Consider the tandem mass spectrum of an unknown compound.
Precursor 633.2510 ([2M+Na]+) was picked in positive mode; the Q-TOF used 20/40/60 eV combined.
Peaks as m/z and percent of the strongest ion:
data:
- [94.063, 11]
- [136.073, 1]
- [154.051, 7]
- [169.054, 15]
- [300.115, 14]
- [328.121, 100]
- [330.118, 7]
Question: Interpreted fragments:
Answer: 328.121 C14H19N5NaOS+, 94.063 C4H9NNa+
Question: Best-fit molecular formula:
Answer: C14H19N5OS
Question: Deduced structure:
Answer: CCC(C)NC(=O)CSc1nnnn1-c1ccc(C)cc1
